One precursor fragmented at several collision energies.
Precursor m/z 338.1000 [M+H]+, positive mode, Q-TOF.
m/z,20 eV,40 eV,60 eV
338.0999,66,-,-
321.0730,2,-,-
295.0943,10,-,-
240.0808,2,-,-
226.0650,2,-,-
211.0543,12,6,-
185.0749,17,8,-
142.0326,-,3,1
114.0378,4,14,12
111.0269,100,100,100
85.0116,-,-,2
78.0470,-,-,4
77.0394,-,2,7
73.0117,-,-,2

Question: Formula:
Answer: C15H19N3O2S2
Question: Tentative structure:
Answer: Cc1cscc1CNC(=O)N1CCOC(c2nc(C)cs2)C1
Question: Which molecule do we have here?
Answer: 2-(4-methyl-1,3-thiazol-2-yl)-N-[(4-methylthiophen-3-yl)methyl]morpholine-4-carboxamide
